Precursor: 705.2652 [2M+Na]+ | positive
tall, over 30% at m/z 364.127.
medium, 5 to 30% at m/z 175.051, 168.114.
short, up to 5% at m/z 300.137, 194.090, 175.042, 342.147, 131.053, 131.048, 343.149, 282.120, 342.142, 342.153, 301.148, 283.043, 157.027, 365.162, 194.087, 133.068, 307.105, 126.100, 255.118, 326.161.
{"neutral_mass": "341.1376", "formula": "C18H19N3O4", "rdbe": "11", "smiles": "Cc1nc(C2CCCN(C(=O)C3Cc4ccccc4C(=O)O3)C2)no1", "name": "3-[3-(5-methyl-1,2,4-oxadiazol-3-yl)piperidine-1-carbonyl]-3,4-dihydro-1H-2-benzopyran-1-one", "instrument": "Bruker timsTOF Pro 2", "collision_energy": "60 eV", "ccs": "254.2"}
